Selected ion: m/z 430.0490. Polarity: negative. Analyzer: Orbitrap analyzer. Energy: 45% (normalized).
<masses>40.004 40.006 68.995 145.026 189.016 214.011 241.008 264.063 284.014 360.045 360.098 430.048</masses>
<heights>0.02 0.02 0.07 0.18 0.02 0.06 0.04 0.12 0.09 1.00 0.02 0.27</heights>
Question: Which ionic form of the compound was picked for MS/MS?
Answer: [M-H]-
Question: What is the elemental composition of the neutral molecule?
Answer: C17H10F9NO2
Question: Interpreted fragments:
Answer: 145.026 C7H4F3-, 68.995 CF3-
Question: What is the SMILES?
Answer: FC(F)(F)c1ccc(C(=O)Nc2ccc(C(O)(C(F)(F)F)C(F)(F)F)cc2)cc1
